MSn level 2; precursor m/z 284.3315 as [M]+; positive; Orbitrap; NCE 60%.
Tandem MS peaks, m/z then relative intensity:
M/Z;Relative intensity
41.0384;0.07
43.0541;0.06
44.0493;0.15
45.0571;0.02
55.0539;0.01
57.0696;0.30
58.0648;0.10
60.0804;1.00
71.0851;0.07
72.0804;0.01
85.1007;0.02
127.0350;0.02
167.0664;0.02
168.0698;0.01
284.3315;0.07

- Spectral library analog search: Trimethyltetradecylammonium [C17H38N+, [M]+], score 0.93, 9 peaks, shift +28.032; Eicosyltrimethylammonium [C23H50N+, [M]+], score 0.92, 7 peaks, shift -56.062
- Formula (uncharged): C19H42N+
- Compound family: Organonitrogen compounds / Quaternary ammonium salts
- Which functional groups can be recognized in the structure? quaternary ammonium, long alkyl chain
- Putative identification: cetrimonium
- Please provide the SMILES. CCCCCCCCCCCCCCCC[N+](C)(C)C
- In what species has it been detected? Streptomyces mobaraensis
